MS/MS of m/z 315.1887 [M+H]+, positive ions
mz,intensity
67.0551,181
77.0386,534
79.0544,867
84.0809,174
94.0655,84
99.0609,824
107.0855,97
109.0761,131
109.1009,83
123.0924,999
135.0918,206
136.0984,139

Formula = C16H24F2N2O2
Precursor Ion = C16H25F2N2O2+
Smiles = CC(C)(C)C1OCCC1c1noc(C2CCCC(F)(F)C2)n1
Instrument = Bruker timsTOF Pro 2
Collision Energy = 60 eV
Ccs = 170.4
